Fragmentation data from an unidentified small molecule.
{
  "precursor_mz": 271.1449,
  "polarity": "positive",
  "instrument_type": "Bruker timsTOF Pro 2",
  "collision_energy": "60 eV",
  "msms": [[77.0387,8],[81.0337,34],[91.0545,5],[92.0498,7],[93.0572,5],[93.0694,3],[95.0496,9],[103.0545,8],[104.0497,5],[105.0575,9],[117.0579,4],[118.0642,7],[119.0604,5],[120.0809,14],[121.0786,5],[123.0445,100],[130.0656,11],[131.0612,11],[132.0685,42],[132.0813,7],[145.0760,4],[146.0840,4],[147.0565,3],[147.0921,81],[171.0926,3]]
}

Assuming [M+H]+, subtracting the adduct gives 271.1449 - 1.0073 = 270.1376 Da for the neutral.
The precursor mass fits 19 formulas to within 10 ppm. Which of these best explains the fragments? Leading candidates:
C13H19FN2O3 -1.3 ppm, 91%
C16H18N2O2 +2.9 ppm, 97%
C13H22N2O2S -9.5 ppm, 89%
The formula C16H18N2O2 best accounts for the observed fragments, at +2.9 ppm and RDBE 9.
MS2 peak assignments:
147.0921 C9H11N2+, loss of C7H8O2
132.0685 C8H8N2+, loss of C8H11O2
123.0445 C7H7O2+, loss of C9H12N2
120.0809 C8H10N+, loss of C8H9NO2
81.0337 C5H5O+, loss of C11H14N2O
Fragment-to-structure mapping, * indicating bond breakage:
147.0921 *Nc1ccc2c(c1)CCCN2
123.0445 *C(=O)c1cc(C)oc1C
Record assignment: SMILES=c1c(NC(=O)c2cc(C)oc2C)ccc2c1CCCN2; formula=C16H18N2O2
